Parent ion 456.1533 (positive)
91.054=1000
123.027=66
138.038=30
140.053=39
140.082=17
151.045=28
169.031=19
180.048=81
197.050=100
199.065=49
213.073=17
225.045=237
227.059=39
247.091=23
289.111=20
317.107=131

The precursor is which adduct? [M+H]+
Elemental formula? C22H25N5O2S2
DBE: 13
Can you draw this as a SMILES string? O=C(CSc1nnc(N2CCOCC2)n1Cc1ccccc1)N1CCc2sccc2C1
Instrument: Bruker timsTOF Pro 2
Which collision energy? 40 eV
CCS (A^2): 211.2
